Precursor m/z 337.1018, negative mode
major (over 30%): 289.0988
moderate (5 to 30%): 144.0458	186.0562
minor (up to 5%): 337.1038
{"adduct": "[M-H]-", "candidate_formulas": "C19H18N2O2S (+0.5 ppm), C13H24Cl2N4S (-2.4 ppm), C10H18F4N2O6 (-3.0 ppm), C12H15FN8OS (+5.1 ppm), C11H17ClF2N6O2 (+6.3 ppm); 79 CHNOPSFCl formulas within 10 ppm", "formula": "C19H18N2O2S", "name": "N-[2-(methylsulfanyl)-1-phenylethyl]-1-oxo-1,2-dihydroisoquinoline-3-carboxamide", "smiles": "CSCC(NC(=O)c1cc2ccccc2c(=O)[nH]1)c1ccccc1", "instrument": "Bruker timsTOF Pro 2", "collision_energy": "20 eV", "ccs": "186.3"}
